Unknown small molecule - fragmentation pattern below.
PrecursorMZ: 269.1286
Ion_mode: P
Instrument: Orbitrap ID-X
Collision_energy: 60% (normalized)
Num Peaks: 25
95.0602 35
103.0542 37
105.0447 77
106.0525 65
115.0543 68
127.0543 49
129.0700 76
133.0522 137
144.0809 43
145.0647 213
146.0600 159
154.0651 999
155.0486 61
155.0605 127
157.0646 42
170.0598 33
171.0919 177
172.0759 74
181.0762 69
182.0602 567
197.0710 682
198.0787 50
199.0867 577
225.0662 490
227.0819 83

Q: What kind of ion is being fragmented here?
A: [M+H]+
Q: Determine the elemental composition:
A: C16H16N2O2
Q: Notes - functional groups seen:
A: lactam, benzene ring, pyridine
Q: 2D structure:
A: O=C1Cc2cc(-c3ccccc3OC(C)C)cnc2N1
Q: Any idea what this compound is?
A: 5-[2-(propan-2-yloxy)phenyl]-1H,2H,3H-pyrrolo[2,3-b]pyridin-2-one
